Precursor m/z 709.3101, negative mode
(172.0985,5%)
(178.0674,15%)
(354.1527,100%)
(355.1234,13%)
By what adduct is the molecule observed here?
[2M-H]-
Which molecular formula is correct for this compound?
C18H23F2NO4
Total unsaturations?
7
Structural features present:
carboxylic acid, amide, benzene ring, aryl fluoride
Structure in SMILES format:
O=C(CCCc1c(F)cccc1F)NCC(C(=O)O)C1CCOCC1
Which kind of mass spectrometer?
Bruker timsTOF Pro 2
Energy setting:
stepped 20/40/60 eV
CCS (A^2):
256.0
